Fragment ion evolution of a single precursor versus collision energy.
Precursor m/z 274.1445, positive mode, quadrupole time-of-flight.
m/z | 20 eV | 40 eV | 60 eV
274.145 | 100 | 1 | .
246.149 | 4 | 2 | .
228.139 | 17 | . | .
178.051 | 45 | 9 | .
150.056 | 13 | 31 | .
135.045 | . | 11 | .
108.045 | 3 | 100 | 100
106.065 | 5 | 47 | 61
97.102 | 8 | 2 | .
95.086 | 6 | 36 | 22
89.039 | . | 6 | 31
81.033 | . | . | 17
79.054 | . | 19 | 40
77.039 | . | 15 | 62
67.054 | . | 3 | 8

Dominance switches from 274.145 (C16H20NO3+) to 108.045 (C6H6NO+) across the collision energy range.
Which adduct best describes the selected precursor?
[M+H]+
Molecular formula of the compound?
C16H19NO3
What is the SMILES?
O=C(O)Cc1ccc(NC(=O)C2CCC=CCC2)cc1
